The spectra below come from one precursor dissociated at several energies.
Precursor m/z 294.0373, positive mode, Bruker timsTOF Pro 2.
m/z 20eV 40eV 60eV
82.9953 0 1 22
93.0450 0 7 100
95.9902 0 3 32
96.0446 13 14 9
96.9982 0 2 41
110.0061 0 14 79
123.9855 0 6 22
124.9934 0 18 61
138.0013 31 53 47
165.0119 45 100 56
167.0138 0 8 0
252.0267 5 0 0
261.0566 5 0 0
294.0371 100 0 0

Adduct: [M+H]+
Fragments: 165.0119 C7H5N2OS+; 110.0061 C5H4NS+; 96.9982 C4H3NS+; 96.0446 C5H6NO+; 95.9902 C4H2NS+
Formula: C12H11N3O2S2
Smiles: Cc1cc(CSc2nc3sccc3c(=O)n2C)no1
Name: 3-methyl-2-{[(5-methyl-1,2-oxazol-3-yl)methyl]sulfanyl}-3H,4H-thieno[2,3-d]pyrimidin-4-one
